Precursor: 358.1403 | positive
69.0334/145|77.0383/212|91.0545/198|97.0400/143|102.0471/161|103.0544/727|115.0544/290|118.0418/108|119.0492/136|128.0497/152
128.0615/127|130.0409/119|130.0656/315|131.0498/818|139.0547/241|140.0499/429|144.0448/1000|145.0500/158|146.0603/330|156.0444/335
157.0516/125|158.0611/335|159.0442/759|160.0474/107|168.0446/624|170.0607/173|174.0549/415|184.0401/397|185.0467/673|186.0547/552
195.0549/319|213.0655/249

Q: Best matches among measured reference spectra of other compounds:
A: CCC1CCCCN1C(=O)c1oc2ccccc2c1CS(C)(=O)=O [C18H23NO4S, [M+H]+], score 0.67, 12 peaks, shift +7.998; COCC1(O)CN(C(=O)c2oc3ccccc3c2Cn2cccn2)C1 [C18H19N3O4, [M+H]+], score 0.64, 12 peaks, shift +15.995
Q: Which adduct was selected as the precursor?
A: [M+H]+
Q: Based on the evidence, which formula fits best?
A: C18H19N3O5
Q: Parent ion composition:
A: C18H20N3O5+
Q: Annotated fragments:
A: 159.0442 C10H7O2+, 144.0448 C9H6NO+, 131.0498 C9H7O+
Q: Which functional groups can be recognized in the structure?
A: amide; methoxy; benzene ring; furan; pyrazole
Q: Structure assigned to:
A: 3-(methoxymethyl)-N-[(3S,4S)-4-(1H-pyrazol-4-yloxy)oxolan-3-yl]-1-benzofuran-2-carboxamide
Q: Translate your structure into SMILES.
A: COCc1c(C(=O)NC2COCC2Oc2cn[nH]c2)oc2ccccc12
Q: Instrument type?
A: Bruker timsTOF Pro 2
Q: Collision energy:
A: 60 eV
Q: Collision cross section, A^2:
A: 183.8
